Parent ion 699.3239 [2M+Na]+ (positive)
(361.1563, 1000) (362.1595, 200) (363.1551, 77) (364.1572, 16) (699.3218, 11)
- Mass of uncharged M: 338.1664
- Which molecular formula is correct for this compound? C17H26N2O3S
- Can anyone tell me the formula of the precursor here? C34H52N4NaO6S2+
- MS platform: Bruker timsTOF Pro 2
- Energy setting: 20 eV
- Collision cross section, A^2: 274.1
